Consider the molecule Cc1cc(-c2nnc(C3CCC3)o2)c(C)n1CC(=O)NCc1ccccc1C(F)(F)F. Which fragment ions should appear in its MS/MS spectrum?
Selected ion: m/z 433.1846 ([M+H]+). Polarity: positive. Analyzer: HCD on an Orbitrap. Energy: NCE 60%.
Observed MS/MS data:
122.0599 | 14; 133.0759 | 5 [C8H9N2+]; 134.0599 | 6 [C8H8NO+]; 149.0709 | 4 [C8H9N2O+]; 159.0417 | 7 [C8H6F3+]; 162.0550 | 6;
202.0976 | 9 [C11H12N3O+]; 337.1161 | 100
